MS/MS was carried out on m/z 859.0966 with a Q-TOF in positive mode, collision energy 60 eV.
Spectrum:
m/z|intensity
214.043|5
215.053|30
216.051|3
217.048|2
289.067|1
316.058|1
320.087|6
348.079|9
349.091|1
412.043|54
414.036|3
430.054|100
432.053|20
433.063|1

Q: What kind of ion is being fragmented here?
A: [2M+H]+
Q: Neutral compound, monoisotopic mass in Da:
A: 429.0453
Q: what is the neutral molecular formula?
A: C19H15N3O5S2
Q: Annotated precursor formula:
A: C38H31N6O10S4+
Q: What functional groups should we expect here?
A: carboxylic acid; methoxy; aniline nitrogen; sulfonamide; benzene ring; imidazole; thiazole
Q: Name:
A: 3-[(4-{imidazo[2,1-b][1,3]thiazol-6-yl}phenyl)sulfamoyl]-4-methoxybenzoic acid
Q: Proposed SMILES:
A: COc1ccc(C(=O)O)cc1S(=O)(=O)Nc1ccc(-c2cn3ccsc3n2)cc1
